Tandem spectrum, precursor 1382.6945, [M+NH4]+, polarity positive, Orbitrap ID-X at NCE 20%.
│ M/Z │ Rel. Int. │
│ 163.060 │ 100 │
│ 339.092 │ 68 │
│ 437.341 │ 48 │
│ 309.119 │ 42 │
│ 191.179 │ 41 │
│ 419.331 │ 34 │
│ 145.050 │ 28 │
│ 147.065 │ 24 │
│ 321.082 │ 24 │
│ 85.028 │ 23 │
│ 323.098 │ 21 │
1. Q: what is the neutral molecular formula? C65H104O30
2. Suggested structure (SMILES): CCCC=CC(=O)OC1CC(C)(C)CC2C13C(O)CC1(C)C4(C)CCC5C(C)(C)C(OC6OC(C(=O)O)C(O)C(OC7OC(CO)C(O)C(O)C7OC7OC(C)C(O)C(O)C7OC7OCC(O)(CO)C7O)C6OC6OC(CO)C(O)C(O)C6O)CCC5(C)C4CCC21OC3O
